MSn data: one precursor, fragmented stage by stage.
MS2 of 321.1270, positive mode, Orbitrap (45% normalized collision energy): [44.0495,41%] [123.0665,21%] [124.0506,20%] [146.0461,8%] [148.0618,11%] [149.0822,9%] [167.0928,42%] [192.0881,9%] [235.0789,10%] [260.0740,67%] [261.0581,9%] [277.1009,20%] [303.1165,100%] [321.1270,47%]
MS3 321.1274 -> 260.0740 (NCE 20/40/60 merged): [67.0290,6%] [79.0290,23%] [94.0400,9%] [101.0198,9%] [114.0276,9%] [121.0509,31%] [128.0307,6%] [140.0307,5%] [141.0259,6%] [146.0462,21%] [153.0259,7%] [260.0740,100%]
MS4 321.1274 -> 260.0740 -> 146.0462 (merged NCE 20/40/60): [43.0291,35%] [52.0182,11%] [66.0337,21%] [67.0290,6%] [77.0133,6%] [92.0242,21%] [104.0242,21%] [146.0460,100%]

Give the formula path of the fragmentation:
C14H15F2N6O+ -(C2H7NO)-> C12H8F2N5+ -(C6H4F2)-> C6H4N5+
Adduct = [M+H]+
Formula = C14H14F2N6O
Smiles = Cn1ncc2c(NCCO)nc(Nc3ccc(F)c(F)c3)nc21
Name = 2-((6-((3,4-difluorophenyl)amino)-1-methyl-1H-pyrazolo[3,4-d]pyrimidin-4-yl)amino)ethanol
